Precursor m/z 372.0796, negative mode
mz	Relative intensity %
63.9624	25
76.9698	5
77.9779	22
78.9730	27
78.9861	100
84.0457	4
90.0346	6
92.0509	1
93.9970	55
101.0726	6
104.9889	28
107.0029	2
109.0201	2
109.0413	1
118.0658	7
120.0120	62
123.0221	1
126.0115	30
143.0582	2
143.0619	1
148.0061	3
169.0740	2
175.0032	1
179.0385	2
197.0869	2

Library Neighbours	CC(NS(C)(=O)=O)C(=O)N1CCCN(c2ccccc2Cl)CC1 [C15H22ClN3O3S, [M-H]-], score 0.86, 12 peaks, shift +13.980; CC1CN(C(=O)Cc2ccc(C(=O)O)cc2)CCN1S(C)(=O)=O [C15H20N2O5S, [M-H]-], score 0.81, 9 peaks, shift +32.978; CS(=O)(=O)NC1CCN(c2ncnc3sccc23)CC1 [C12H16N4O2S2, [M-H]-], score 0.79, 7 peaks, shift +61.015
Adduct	[M-H]-
Neutral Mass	373.0863
Formula	C15H20ClN3O4S
Smiles	CC(NS(C)(=O)=O)C(=O)N(C)C1CCN(c2ccccc2Cl)C1=O
Instrument	Bruker timsTOF Pro 2
Collision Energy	60 eV
Ccs	185.6
